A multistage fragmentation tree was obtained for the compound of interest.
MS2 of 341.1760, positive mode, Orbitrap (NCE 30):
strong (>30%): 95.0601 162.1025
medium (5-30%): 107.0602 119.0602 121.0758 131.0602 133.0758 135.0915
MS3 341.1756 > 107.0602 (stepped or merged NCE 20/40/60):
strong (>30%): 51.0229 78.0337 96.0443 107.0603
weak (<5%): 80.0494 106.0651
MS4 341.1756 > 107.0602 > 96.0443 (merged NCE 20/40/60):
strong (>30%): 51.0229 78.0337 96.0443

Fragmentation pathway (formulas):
C22H21N4+ -(C16H14N2)-> C6H7N2+
Adduct	[M+H]+
Formula	C22H20N4
Smiles	c1ccc(N2CCN(N=C3c4ccccc4-c4ccccc43)CC2)nc1
Name	N-(9H-fluoren-9-ylidene)-4-(2-pyridinyl)-1-piperazinamine
